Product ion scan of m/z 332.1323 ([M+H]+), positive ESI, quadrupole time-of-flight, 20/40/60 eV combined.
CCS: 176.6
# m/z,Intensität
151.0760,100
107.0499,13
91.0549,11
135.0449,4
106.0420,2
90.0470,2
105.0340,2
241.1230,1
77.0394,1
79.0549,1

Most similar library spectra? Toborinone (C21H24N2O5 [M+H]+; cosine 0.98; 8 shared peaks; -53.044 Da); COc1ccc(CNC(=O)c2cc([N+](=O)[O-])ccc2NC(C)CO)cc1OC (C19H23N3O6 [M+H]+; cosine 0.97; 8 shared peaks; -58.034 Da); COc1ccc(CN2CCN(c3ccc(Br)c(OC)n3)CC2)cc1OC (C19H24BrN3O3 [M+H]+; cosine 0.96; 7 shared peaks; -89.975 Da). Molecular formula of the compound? C18H21NO3S. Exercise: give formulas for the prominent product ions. 151.0760 C9H11O2+; 135.0449 C8H7O2+; 107.0499 C7H7O+; 91.0549 C7H7+. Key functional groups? amide, methoxy, thioether, benzene ring. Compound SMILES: COc1ccc(CNC(=O)CSCc2ccccc2)cc1OC.
